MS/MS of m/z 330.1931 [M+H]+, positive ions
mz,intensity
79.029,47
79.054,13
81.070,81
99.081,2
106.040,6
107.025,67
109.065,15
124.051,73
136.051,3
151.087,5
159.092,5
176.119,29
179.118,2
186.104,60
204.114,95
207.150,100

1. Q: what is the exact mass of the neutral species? 329.1852
2. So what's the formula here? C17H23N5O2
3. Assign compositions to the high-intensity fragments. 207.150 C12H19N2O+, 204.114 C11H14N3O+, 186.104 C11H12N3+, 176.119 C10H14N3+, 124.051 C5H6N3O+, 107.025 C5H3N2O+, 81.070 C6H9+, 79.029 C4H3N2+
4. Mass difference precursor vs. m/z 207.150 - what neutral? C5H5N3O
5. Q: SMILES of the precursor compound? CC(C)(C)c1noc(C2(NC(=O)c3cnccn3)CCCCC2)n1
6. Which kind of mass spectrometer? Bruker timsTOF Pro 2
7. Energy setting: 40 eV
8. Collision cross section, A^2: 180.2
